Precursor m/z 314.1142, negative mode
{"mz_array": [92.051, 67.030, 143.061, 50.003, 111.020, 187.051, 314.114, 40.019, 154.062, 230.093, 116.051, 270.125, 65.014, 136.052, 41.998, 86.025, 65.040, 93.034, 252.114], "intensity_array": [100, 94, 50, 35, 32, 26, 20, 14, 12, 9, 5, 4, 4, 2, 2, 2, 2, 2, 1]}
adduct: [M-H]-
formula: C16H17N3O4
fragments: 270.125 C15H16N3O2-, 230.093 C12H12N3O2-, 154.062 C6H8N3O2-, 143.061 C9H7N2-, 67.030 C3H3N2-, 65.014 C3HN2-, 50.003 C3N-, 40.019 C2H2N-
neutral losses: CO2 (carbon dioxide) to 270.125
diagnostic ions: 41.998 = cyanate
groups: carboxylic acid; amide; benzene ring; morpholine; imidazole
smiles: O=C(O)CC1CN(C(=O)c2cncn2-c2ccccc2)CCO1
name: 2-[4-(1-phenyl-1H-imidazole-5-carbonyl)morpholin-2-yl]acetic acid
instrument: Orbitrap ID-X, MSn scans merged into one pseudo-MS2
collision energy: stepped or merged NCE 20/30/40/60
